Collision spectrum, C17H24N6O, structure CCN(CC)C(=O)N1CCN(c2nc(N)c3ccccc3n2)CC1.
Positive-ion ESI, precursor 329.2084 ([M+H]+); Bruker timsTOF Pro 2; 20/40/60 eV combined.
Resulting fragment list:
72.045 19 C3H6NO+
100.076 31 C5H10NO+
144.057 5 C8H6N3+
145.077 9
185.083 4 C10H9N4+
187.099 8 C10H11N4+
213.113 4 C12H13N4+
214.111 3 C11H12N5+
256.120 44 C13H14N5O+
329.209 100 C17H25N6O+
CCS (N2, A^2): 174.2
